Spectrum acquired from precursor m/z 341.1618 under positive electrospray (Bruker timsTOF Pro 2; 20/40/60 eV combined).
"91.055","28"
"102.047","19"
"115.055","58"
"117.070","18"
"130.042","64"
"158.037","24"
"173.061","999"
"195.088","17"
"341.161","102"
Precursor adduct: [M+H]+
Mass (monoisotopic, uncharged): 340.1535
Which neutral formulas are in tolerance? C13H23F3N4OS (+0.2 ppm), C18H20N4O3 (+2.9 ppm), C12H21N8O2P (+5.9 ppm), C13H20F4N4O2 (+6.7 ppm), C15H26F2O4S (+7.5 ppm); 48 CHNOPSFCl formulas within 10 ppm
Anyone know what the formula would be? C18H20N4O3
Formula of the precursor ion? C18H21N4O3+
Major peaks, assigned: 173.061 C11H9O2+, 115.055 C9H7+
Canonical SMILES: CCc1ccc2occ(C(=O)N3CCC(n4cn[nH]c4=O)CC3)c2c1
Proper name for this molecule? 4-[1-(5-ethyl-1-benzofuran-3-carbonyl)piperidin-4-yl]-4,5-dihydro-1H-1,2,4-triazol-5-one
